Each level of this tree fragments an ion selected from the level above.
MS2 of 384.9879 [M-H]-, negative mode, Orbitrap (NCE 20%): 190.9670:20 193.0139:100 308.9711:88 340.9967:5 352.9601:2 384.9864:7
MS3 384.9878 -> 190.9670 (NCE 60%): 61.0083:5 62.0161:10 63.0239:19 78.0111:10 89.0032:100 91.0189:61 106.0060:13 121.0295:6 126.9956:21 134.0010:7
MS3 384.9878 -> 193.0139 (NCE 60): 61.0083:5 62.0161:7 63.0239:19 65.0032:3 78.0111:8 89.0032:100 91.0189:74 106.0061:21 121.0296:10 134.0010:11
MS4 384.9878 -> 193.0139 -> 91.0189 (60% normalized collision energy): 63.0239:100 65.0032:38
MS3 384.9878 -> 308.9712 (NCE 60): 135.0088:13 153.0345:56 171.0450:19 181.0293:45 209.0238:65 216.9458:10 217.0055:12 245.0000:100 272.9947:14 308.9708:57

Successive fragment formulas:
C16H11Cl2O7- -(C9H6O5)-> C7H5Cl2O2-
C16H11Cl2O7- -(C2H4O3)-> C14H7Cl2O4-
Formula: C16H12Cl2O7
Name: 2-(3,5-dichloro-2-hydroxy-6-methoxy-4-methylbenzoyl)-3,5-dihydroxybenzoic acid
Smiles: O=C(c1c(O)cc(O)cc1C(=O)O)c1c(O)c(Cl)c(C)c(Cl)c1OC
